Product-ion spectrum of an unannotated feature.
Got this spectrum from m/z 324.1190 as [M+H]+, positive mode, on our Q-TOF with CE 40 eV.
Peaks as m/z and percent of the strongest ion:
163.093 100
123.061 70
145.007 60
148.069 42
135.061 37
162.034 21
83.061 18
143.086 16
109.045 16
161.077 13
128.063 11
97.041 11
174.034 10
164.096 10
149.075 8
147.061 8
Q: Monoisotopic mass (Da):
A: 323.1104
Q: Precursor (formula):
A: C15H19FN3O2S+
Q: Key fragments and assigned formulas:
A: 163.093 C11H12F+; 148.069 C10H9F+; 145.007 C4H5N2O2S+; 135.061 C9H8F+; 123.061 C8H8F+
Q: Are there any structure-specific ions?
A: 109.045 = fluorobenzyl
Q: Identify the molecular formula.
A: C15H18FN3O2S
Q: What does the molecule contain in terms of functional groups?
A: sulfonamide; benzene ring; pyrrolidine; pyrazole; aryl fluoride
Q: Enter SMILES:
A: Cc1cc(F)ccc1C1CCCN1S(=O)(=O)c1ccnn1C
